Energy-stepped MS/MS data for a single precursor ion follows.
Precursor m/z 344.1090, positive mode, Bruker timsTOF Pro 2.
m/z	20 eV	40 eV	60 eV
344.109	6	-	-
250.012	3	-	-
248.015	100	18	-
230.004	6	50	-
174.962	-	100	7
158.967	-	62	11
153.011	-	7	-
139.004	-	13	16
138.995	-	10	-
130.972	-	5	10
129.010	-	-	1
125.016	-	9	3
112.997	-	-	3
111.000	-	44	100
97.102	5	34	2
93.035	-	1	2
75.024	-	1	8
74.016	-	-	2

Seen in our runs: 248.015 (C9H11ClNO3S+) tops the low-energy scan, 111.000 (C6H4Cl+) tops the high-energy scan.
1. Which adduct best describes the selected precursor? [M+H]+
2. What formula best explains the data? C16H22ClNO3S
3. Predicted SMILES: CC1CCCCC1N(C)C(=O)CS(=O)(=O)c1ccccc1Cl
4. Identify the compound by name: 2-(2-chlorobenzenesulfonyl)-N-methyl-N-(2-methylcyclohexyl)acetamide
